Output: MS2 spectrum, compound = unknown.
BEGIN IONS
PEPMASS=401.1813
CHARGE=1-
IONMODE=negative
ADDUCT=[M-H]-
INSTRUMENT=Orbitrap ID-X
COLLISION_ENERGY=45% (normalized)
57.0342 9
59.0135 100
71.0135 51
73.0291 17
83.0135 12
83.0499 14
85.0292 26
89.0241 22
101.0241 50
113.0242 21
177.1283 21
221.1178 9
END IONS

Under [M-H]-, neutral M equals 401.1813 + 1.0073 = 402.1886 Da.
A 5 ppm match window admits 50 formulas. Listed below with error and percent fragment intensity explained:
C19H30O9 -1.0 ppm, 100%
C16H22N10O3 +2.3 ppm, 100%
C20H34O4S2 -3.2 ppm, 100%
Tied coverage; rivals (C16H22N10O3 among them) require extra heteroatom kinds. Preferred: C19H30O9, -1.0 ppm, RDBE 5.
Fragment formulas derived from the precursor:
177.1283 C12H17O-, loss of C7H12O8
113.0242 C5H5O3-, loss of C14H24O6; hexuronic-acid or hexose ring fragment
101.0241 C4H5O3-, loss of C15H24O6
89.0241 C3H5O3-, loss of C16H24O6
85.0292 C4H5O2-, loss of C15H24O7
71.0135 C3H3O2-, loss of C16H26O7
59.0135 C2H3O2-, loss of C17H26O7; acetate or sugar cross-ring ion
Putative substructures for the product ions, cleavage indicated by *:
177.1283 *C1=CC(=O)CC(C)(C)C1CCC(*)C
113.0242 *CC(=O)C=C(*)C(=O)O
71.0135 *C=C(*)C(=O)O
Biosynthetic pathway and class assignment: Terpenoids; Apocarotenoids
List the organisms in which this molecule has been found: Ornithogalum umbellatum
It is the C19H30O9 compound drawn as CC(CCC1C(C(=O)O)=CC(=O)CC1(C)C)OC1OC(CO)C(O)C(O)C1O.
